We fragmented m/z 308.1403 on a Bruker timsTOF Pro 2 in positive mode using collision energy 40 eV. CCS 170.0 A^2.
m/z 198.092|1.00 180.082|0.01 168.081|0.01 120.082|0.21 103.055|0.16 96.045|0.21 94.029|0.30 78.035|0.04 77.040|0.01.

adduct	[M+H]+
neutral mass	307.1321
formula	C18H17N3O2
smiles	c1ccc(=O)n(CC(NC(=O)c2ccc[nH]2)c2ccccc2)c1
